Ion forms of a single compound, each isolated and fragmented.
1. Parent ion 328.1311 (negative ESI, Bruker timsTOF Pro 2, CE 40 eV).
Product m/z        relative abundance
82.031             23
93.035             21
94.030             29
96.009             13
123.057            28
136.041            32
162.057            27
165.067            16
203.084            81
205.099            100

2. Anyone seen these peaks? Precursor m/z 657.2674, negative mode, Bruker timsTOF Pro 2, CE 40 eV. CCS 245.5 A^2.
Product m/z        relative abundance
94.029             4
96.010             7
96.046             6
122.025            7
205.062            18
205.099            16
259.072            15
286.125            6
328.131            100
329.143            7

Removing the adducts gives 329.1384 from 328.1311 as [M-H]-, 329.1373 from 657.2674 as [2M-H]-.
- Which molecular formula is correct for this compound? C17H19N3O4
- Write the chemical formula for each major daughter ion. from the [M-H]- precursor, 205.099 C11H13N2O2-, 203.084 C11H11N2O2-, 136.041 C7H6NO2-, 123.057 C6H7N2O-, 94.030 C5H4NO-
- Structure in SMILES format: Cc1cc(CC(=O)N2CCN(C(=O)c3cccc(O)c3)CC2)no1
